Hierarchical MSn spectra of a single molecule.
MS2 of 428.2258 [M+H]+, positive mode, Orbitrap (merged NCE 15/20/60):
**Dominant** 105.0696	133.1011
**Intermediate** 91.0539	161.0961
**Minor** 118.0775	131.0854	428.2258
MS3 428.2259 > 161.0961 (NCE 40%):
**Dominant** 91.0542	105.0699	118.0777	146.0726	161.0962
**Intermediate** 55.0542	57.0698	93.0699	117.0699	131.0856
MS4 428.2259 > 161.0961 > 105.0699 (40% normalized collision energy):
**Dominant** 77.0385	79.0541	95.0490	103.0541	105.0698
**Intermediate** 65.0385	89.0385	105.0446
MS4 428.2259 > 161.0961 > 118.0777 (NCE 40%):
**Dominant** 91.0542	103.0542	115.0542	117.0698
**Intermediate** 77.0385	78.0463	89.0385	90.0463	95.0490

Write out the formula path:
C25H34NO3S+ -(C14H21NO2S)-> C11H13O+ -(C3H4O)-> C8H9+
C25H34NO3S+ -(C14H21NO2S)-> C11H13O+ -(C2H3O)-> C9H10+
Question: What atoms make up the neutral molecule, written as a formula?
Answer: C25H33NO3S
Question: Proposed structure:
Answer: CC(C)c1ccc(CN(C(=O)c2ccc(C(C)(C)C)cc2)C2CCS(=O)(=O)C2)cc1
